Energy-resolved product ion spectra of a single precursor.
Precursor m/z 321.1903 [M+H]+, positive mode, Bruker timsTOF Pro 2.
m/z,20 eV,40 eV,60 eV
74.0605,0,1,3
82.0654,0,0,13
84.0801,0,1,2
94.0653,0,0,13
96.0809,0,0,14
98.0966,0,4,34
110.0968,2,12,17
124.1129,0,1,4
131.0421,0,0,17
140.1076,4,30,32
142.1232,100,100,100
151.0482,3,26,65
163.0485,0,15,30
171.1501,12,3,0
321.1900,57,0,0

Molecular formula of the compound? C14H23F3N4O. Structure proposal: FC(F)(F)Cn1ccnc1CNCC1CCN(CCO)CC1.
